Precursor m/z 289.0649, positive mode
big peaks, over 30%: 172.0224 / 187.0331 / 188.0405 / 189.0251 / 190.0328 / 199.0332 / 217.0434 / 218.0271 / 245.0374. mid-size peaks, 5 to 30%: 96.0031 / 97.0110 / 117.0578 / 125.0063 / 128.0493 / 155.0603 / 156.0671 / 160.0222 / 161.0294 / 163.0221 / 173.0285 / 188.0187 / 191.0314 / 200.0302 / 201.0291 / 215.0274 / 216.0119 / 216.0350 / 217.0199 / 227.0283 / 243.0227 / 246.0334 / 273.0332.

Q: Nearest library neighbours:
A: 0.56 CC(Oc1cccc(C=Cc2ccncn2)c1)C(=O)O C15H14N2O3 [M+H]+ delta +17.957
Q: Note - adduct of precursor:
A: [M+H]+
Q: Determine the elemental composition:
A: C14H12N2O3S
Q: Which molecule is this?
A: 5,6-dimethoxy-2-[2-(1,3-oxazol-4-yl)ethenyl]-1,3-benzothiazole
Q: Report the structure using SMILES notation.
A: COc1cc2nc(C=Cc3cocn3)sc2cc1OC
Q: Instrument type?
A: Bruker timsTOF Pro 2
Q: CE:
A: 60 eV
Q: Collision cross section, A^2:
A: 164.1
